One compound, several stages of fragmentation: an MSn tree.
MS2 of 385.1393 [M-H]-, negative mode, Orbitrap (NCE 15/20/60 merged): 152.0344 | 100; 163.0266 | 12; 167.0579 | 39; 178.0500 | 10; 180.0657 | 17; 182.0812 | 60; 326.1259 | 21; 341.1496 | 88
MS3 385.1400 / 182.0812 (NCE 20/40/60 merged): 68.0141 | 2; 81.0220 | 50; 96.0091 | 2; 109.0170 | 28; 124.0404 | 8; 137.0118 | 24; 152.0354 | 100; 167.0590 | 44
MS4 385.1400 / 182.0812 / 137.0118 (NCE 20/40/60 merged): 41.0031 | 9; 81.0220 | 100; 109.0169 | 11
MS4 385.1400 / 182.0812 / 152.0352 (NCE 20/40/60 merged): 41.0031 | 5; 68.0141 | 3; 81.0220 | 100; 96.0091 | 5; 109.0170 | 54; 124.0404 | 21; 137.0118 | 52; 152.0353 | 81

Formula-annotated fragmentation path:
C20H21N2O6-, minus C11H9NO3 gives C9H12NO3-, minus C3H9 gives C6H3NO3-
C20H21N2O6-, minus C11H9NO3 gives C9H12NO3-, minus C2H6 gives C7H6NO3-
Q: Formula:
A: C20H22N2O6
Q: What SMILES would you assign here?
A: c1(OC)c(OC)cc(N2CC(CNC(=O)c3ccccc3)OC2=O)cc1OC
